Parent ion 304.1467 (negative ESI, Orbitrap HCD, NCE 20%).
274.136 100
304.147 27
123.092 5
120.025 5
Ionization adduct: [M-H]-. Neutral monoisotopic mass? 305.1540. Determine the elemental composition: C16H20FN3O2. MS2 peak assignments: 274.136 C15H17FN3O-, 123.092 C7H11N2-, 120.025 C7H3FN-. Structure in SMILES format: C(CO)(NC(=O)c1cc(C(C)C)nn1C)c1ccc(F)cc1.
